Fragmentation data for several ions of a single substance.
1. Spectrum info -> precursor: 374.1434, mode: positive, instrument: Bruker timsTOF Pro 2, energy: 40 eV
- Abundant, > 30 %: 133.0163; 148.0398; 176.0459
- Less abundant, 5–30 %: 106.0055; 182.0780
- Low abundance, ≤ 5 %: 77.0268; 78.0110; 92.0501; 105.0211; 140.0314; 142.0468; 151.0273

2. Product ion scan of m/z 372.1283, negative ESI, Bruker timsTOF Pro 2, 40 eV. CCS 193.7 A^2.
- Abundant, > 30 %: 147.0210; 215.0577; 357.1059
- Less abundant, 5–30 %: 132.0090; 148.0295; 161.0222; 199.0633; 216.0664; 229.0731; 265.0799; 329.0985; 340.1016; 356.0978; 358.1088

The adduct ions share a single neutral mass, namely 373.1361 from 374.1434 as [M+H]+, 373.1356 from 372.1283 as [M-H]-.
1. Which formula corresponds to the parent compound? C18H17F2N5O2
2. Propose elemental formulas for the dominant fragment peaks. from the [M+H]+ precursor, 182.0780 C10H10F2N+, 176.0459 C8H6N3O2+, 140.0314 C7H4F2N+
3. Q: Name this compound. N-[1-(2,6-difluorophenyl)pyrrolidin-3-yl]-6-methoxy-1H-1,2,3-benzotriazole-5-carboxamide
4. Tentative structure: c1c(OC)c(C(=O)NC2CCN(c3c(F)cccc3F)C2)cc2nn[nH]c12
